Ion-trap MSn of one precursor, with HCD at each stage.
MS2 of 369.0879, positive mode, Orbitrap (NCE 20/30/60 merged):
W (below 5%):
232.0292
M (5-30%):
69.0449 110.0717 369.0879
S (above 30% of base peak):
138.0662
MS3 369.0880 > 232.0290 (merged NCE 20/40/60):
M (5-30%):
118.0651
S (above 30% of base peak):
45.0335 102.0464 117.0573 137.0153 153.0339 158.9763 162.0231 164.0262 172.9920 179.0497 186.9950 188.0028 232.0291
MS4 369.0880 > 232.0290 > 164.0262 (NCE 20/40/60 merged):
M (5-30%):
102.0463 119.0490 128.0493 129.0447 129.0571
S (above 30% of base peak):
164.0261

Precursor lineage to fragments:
C16H19Cl2N4O2+ -(C6H7N3O)-> C10H12Cl2NO+ -(CH5ClO)-> C9H7ClN+
ADDUCT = [M+H]+
FORMULA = C16H18Cl2N4O2
SMILES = Cc1cc(NC(=O)N2CCOC(c3ccc(Cl)c(Cl)c3)C2)n(C)n1
